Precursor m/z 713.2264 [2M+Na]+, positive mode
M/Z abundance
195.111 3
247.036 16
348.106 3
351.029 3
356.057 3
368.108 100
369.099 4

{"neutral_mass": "345.1176", "formula": "C19H17F2NO3", "precursor_ion": "C38H34F4N2NaO6+", "rdbe": "11", "smiles": "O=C(O)c1ccccc1-c1ccccc1C(=O)N1CCCC(F)(F)C1", "name": "2'-(3,3-difluoropiperidine-1-carbonyl)-[1,1'-biphenyl]-2-carboxylic acid", "instrument": "Bruker timsTOF Pro 2", "collision_energy": "60 eV", "ccs": "251.5"}
